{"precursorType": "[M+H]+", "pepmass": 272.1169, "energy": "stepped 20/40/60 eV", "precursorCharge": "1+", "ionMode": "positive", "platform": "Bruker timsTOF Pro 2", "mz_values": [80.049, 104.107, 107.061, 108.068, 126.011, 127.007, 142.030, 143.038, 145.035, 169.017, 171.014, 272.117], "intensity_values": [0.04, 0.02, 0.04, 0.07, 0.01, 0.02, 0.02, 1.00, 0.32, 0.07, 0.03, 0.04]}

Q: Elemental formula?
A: C12H18ClN3O2
Q: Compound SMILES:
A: Cc1nccc(NC(=O)NC(CO)C(C)C)c1Cl
